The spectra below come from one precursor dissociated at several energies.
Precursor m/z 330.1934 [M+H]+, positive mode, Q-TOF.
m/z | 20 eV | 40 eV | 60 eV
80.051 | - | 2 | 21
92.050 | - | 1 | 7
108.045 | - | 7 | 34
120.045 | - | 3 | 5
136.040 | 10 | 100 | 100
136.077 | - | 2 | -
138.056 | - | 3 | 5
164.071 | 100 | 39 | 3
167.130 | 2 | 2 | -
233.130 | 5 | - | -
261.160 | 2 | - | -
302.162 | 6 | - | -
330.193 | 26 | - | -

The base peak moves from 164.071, C9H10NO2+, at the lowest energy to 136.040, C7H6NO2+, at the highest.
1. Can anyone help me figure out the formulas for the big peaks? 164.071 C9H10NO2+; 136.040 C7H6NO2+; 108.045 C6H6NO+; 80.051 C5H6N+
2. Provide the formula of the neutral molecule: C17H23N5O2
3. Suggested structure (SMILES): CCOc1nc(C)ccc1C(=O)N1CCCC(Cn2cncn2)C1
